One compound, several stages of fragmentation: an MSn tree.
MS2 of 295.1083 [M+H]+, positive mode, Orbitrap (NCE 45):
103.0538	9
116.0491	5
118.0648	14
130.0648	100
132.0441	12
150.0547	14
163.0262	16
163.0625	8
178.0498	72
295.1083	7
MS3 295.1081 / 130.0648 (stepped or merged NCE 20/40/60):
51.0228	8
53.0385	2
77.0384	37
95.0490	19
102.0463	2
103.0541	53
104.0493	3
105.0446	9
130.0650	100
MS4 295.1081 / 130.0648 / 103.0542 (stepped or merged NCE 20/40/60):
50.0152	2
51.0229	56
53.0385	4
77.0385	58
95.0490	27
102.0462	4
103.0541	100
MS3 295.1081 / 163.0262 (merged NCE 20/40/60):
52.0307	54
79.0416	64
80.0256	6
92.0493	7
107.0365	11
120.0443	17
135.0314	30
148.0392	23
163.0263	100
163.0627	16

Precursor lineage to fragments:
C17H15N2O3+, minus C8H7NO3 gives C9H8N+, minus CHN gives C8H7+
C17H15N2O3+, minus C9H10N gives C8H5NO3+
Neutral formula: C17H14N2O3. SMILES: COc1cc2c(cc1O)N=CC1Cc3ccccc3N1C2=O.
